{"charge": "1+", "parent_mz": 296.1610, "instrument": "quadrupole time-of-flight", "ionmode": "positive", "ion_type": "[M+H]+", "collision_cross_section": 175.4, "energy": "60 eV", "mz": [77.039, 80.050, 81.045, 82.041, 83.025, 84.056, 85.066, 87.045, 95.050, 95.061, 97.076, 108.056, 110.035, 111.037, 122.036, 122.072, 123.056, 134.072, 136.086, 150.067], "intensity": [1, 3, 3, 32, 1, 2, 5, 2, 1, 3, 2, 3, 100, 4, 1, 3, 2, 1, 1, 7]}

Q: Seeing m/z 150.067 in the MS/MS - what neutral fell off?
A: C7H14O3
Q: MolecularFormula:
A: C14H21N3O4
Q: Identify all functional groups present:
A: carboxylic acid, amide, methoxy, pyrazole
Q: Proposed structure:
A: c1(NC(=O)CC2(OC)CCC2)cnn(C(C)(C)C(=O)O)c1
Q: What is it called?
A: 2-{4-[2-(1-methoxycyclobutyl)acetamido]-1H-pyrazol-1-yl}-2-methylpropanoic acid
